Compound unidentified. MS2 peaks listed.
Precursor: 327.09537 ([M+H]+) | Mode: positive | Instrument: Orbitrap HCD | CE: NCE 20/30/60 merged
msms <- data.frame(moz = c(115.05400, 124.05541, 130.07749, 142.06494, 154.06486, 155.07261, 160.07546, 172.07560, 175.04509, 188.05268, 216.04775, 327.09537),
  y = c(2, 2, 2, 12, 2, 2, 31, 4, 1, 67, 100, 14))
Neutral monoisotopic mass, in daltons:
326.0889
Formula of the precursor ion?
C18H16FN2OS+
Interpreted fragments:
216.04775 C12H10NOS+, 188.05268 C11H10NS+, 142.06494 C10H8N+
Interpret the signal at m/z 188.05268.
C11H10NS+
Which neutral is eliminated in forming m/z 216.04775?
C6H6FN
Suggest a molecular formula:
C18H15FN2OS
What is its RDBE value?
12
What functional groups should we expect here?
amide; thioether; benzene ring; pyridine; aryl fluoride
Annotated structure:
Cc1cc(SCC(=O)Nc2ccccc2F)nc2ccccc12
